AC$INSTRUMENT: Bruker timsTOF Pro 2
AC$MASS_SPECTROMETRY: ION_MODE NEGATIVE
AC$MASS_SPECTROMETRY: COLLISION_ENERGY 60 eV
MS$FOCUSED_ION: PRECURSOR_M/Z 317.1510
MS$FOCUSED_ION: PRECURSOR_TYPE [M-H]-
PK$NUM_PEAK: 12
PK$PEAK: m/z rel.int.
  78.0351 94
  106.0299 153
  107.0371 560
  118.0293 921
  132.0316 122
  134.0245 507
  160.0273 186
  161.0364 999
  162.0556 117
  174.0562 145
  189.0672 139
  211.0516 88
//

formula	C17H22N2O4
groups	amide; methoxy; benzene ring
smiles	COc1ccc(NC(=O)CC2CCCO2)c(C(=O)NC2CC2)c1
